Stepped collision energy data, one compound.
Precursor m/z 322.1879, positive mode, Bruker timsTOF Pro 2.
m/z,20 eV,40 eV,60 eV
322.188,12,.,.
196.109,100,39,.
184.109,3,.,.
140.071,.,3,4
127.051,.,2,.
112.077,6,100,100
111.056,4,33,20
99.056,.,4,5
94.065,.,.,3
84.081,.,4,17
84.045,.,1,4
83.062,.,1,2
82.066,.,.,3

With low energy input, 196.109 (C9H14N3O2+) is the prominent product ion; with high energy input, 112.077 (C6H10NO+) is.
{"adduct": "[M+H]+", "fragments": "196.109 C9H14N3O2+; 112.077 C6H10NO+; 111.056 C5H7N2O+; 84.081 C5H10N+", "formula": "C15H23N5O3", "smiles": "C1(c2nnc(C)o2)CN(Cc2noc(C(C)(C)C)n2)CC(C)O1", "name": "(2R,6R)-4-[(5-tert-butyl-1,2,4-oxadiazol-3-yl)methyl]-2-methyl-6-(5-methyl-1,3,4-oxadiazol-2-yl)morpholine"}
